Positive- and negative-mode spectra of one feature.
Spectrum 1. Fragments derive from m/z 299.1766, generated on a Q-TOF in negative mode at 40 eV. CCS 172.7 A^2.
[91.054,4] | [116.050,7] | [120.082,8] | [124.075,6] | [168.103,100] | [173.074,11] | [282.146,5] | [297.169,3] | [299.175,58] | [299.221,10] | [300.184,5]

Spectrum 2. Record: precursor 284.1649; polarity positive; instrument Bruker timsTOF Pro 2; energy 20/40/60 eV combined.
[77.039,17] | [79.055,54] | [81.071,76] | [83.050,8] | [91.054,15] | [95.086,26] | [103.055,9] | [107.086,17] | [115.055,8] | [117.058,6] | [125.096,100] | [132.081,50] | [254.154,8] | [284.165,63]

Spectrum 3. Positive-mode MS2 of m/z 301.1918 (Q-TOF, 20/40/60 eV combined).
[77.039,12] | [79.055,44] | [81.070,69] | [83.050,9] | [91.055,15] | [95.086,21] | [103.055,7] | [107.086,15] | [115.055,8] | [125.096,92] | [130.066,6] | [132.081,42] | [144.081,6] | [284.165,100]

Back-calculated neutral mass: 300.1839 from 299.1766 as [M-H]-, 300.1842 from 284.1649 as [M+H-NH3]+, 300.1845 from 301.1918 as [M+H]+.
{"formula": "C18H24N2O2", "fragments": "from the [M+H]+ precursor, 284.165 C18H22NO2+, 132.081 C9H10N+, 125.096 C8H13O+, 81.070 C6H9+, 79.055 C6H7+", "smiles": "NC1c2ccccc2CC1NC(=O)C1(C2CC2)CCOCC1"}
